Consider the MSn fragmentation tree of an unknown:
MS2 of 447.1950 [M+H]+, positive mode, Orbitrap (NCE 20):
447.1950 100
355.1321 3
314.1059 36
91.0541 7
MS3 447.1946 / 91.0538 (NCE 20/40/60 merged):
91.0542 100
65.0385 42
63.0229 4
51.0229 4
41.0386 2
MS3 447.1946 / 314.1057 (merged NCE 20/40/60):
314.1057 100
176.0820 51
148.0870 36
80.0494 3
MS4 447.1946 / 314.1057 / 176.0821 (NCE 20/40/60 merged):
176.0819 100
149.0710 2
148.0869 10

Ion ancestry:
C26H28ClN4O+, minus C19H21ClN4O gives C7H7+
C26H28ClN4O+, minus C9H11N gives C17H17ClN3O+, minus C8H7Cl gives C9H10N3O+
Molecular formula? C26H27ClN4O. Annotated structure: Cc1nc(N2CCN(Cc3ccccc3)CC2)nc2c1C(=O)CC(c1ccc(Cl)cc1)C2.
